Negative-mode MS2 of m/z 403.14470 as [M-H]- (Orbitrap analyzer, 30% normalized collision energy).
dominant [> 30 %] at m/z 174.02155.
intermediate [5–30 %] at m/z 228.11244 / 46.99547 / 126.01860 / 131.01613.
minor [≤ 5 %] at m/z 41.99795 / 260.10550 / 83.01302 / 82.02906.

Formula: C19H24N4O4S
Smiles: CSCCC(NC(=O)N1CCN(C(=O)c2c[nH]c3ccccc23)CC1)C(=O)O
